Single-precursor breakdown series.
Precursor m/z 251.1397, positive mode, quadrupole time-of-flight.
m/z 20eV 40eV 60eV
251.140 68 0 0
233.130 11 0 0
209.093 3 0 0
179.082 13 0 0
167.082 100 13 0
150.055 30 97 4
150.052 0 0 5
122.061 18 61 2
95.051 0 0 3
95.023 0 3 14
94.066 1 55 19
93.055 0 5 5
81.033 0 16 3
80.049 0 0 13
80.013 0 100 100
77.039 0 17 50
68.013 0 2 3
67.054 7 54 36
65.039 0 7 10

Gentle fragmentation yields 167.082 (C8H11N2O2+) as the main ion, while stronger fragmentation makes 80.013 (C4H2NO+) the main ion.
1. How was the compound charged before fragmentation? [M+H]+
2. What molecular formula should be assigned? C13H18N2O3
3. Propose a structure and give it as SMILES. O=C(NC1CC(CO)C1)c1onc2c1CCCC2
